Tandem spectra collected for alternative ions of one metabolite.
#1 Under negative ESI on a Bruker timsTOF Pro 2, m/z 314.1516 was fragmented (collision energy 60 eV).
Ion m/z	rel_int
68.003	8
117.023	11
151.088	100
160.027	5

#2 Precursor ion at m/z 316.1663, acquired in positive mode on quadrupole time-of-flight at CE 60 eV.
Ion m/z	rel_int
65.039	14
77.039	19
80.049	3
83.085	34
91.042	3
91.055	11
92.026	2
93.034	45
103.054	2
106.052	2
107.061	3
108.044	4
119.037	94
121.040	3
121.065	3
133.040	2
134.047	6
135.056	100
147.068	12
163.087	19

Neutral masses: 315.1589 from 314.1516 as [M-H]-; 315.1590 from 316.1663 as [M+H]+.
formula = C17H21N3O3
fragments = from the [M+H]+ precursor, 163.087 C9H11N2O+; 135.056 C7H7N2O+; 93.034 C6H5O+; 83.085 C6H11+; 77.039 C6H5+
smiles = c1cc(-c2nnc(NC(=O)C3CCCCC3)o2)ccc1OCC
